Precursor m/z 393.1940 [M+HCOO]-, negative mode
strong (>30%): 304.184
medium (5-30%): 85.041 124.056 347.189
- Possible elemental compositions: C18H25FN4O2 (-1.0 ppm), C21H24N4O (+2.3 ppm), C21H32S2 (+3.6 ppm), C20H28O5 (+6.1 ppm), C19H34Cl2O (-8.3 ppm); 33 CHNOPSFCl formulas within 10 ppm
- Neutral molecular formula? C18H25FN4O2
- Determine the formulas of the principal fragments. 347.189 C18H24FN4O2-, 304.184 C17H23FN3O-, 124.056 C7H7FN-
- What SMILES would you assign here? Cc1ccc(F)c(N2CCCC(NC(=O)C3CCCN3C(N)=O)C2)c1
- MS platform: Bruker timsTOF Pro 2
- Collision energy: 20/40/60 eV combined
- CCS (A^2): 196.4
